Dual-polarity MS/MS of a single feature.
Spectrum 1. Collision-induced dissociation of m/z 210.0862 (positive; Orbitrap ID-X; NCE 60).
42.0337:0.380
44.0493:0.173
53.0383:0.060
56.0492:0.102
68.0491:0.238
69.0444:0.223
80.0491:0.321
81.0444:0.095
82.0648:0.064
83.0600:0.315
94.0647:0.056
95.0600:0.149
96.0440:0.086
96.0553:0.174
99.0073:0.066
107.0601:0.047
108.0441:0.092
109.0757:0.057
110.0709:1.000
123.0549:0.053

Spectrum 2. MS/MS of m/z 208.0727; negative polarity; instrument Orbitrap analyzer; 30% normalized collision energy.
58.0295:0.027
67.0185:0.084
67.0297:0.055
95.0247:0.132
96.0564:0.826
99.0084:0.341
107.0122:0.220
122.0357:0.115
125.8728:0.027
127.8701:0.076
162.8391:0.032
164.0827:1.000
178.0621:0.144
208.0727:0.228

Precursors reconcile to 209.0789 from 210.0862 as [M+H]+, 209.0800 from 208.0727 as [M-H]-.
Formula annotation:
C9H11N3O3
Top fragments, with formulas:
from the [M-H]- precursor, 178.0621 C8H8N3O2-, 164.0827 C8H10N3O-, 107.0122 C4HN3O-, 99.0084 C4H3O3-, 96.0564 C4H6N3-
Give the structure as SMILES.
Cn1cc(N2CC(C(=O)O)CC2=O)cn1
Assigned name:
1-(1-methyl-1H-pyrazol-4-yl)-5-oxopyrrolidine-3-carboxylic acid
